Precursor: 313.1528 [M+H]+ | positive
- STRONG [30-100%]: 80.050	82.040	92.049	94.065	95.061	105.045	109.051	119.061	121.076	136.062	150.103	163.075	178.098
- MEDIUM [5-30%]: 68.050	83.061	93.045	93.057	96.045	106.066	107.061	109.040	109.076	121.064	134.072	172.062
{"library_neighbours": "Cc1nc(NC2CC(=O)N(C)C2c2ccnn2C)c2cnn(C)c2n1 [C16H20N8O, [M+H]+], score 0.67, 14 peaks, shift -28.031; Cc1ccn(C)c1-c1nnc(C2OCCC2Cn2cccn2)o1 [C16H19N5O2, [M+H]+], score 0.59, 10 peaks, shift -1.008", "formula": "C14H16N8O", "groups": "lactam, pyrazole", "smiles": "CN1C(=O)CC(Nc2nccn3cnnc23)C1c1ccnn1C", "instrument": "Bruker timsTOF Pro 2", "collision_energy": "60 eV", "ccs": "170.3"}
